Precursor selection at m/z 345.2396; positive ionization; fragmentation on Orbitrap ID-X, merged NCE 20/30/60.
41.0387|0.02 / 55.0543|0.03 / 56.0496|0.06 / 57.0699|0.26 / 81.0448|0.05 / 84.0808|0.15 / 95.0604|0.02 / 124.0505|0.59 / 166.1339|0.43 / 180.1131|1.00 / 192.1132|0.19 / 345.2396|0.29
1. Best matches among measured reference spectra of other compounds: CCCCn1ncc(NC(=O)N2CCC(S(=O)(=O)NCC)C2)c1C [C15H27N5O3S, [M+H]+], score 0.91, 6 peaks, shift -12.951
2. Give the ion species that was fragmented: [M+H]+
3. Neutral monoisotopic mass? 344.2325
4. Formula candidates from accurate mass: C18H28N6O (-0.4 ppm), C10H30ClFN10 (-1.2 ppm), C17H32N2O5 (+3.5 ppm), C17H32F4O2 (-4.4 ppm); 9 CHNOPSFCl formulas within 5 ppm
5. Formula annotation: C18H28N6O
6. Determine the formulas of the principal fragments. 192.1132 C10H14N3O+, 180.1131 C9H14N3O+, 166.1339 C9H16N3+, 124.0505 C5H6N3O+, 84.0808 C5H10N+, 81.0448 C4H5N2+, 57.0699 C4H9+, 56.0496 C3H6N+
7. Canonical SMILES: Cc1c(NC(=O)N2CCC(c3ccnn3C)CC2)cnn1CC(C)C
